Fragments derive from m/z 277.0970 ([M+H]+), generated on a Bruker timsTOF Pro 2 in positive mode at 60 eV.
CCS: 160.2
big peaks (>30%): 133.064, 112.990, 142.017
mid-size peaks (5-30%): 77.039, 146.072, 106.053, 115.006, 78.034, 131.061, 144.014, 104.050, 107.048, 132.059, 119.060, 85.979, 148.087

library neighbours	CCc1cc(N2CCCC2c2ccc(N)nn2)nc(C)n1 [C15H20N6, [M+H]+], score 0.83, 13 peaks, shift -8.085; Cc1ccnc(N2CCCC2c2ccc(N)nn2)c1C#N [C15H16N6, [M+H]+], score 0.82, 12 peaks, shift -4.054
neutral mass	276.0890
candidate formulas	C12H13ClN6 (+2.5 ppm), C11H17ClN2O4 (+7.4 ppm), C8H19F2N2O2PS (+8.8 ppm); 36 CHNOPSFCl formulas within 10 ppm
formula	C12H13ClN6
smiles	Nc1ccc(C2CCCN2c2ncc(Cl)cn2)nn1
